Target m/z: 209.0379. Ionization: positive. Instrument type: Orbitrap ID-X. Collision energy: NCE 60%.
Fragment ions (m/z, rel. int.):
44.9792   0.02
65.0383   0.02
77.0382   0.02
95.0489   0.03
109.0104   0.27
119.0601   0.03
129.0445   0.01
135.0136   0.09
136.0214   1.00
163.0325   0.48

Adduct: [M+H]+
Precursor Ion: C9H9N2O2S+
Neutral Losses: CH2O2 (formic acid (or H2O + CO)) to 163.0325
Formula: C9H8N2O2S
Rdbe: 7
Smiles: O=C(O)CNc1nc2ccccc2s1
